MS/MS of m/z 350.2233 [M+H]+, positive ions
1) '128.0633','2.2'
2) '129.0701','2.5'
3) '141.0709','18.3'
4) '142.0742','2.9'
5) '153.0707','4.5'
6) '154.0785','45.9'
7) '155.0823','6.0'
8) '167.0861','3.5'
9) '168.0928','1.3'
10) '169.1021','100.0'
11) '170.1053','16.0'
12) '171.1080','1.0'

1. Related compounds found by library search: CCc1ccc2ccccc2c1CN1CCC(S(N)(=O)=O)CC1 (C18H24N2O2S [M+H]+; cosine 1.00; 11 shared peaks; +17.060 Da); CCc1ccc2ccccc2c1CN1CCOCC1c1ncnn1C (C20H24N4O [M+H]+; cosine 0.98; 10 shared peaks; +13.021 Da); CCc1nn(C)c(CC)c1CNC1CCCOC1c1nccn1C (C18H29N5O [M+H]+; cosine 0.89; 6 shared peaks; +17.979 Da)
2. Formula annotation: C22H27N3O
3. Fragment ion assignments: 169.1021 C13H13+, 154.0785 C12H10+, 141.0709 C11H9+
4. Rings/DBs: 11
5. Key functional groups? secondary amine, benzene ring, pyrazole
6. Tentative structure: CCc1ccc2ccccc2c1CNCC1CCOC1c1ccnn1C
7. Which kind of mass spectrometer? Bruker timsTOF Pro 2
8. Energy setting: 40 eV
9. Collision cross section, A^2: 187.9
